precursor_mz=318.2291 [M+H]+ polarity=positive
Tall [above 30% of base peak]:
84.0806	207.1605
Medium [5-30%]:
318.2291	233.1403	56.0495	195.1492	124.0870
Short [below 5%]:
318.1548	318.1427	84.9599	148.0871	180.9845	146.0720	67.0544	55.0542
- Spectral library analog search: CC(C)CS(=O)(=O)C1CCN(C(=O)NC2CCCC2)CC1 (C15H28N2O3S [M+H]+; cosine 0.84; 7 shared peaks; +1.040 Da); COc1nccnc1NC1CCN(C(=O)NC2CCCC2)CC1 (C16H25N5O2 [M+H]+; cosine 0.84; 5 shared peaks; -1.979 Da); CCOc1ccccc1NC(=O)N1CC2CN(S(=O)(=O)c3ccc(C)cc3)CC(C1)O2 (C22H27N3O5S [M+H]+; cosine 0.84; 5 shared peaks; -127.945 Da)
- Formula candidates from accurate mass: C17H27N5O (+0.8 ppm), C14H28FN5O2 (-2.8 ppm), C15H32N3O2P (-4.4 ppm), C16H32ClN3O (-4.9 ppm); 6 CHNOPSFCl formulas within 5 ppm
- Which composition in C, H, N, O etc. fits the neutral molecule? C17H27N5O
- Fragmentation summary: 233.1403 C12H17N4O+; 207.1605 C11H19N4+; 84.0806 C5H10N+
- Is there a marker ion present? 84.0806 = tetrahydropyridinium (piperidine type)
- Report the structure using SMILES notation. N(C(=O)N1CCCC(N(C)c2ncc(C)cn2)C1)C1CCCC1
- Which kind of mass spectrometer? Orbitrap ID-X
- Energy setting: NCE 20/30/60 merged
